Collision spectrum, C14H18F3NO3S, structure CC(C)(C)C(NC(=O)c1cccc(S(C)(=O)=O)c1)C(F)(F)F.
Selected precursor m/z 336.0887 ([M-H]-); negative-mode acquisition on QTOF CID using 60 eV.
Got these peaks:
258.0040 296
216.0830 136
200.0326 55
193.9924 196
179.0175 377
175.0428 203
146.0247 365
130.0293 999
89.0262 39
78.9865 651
68.9966 498
63.9629 142
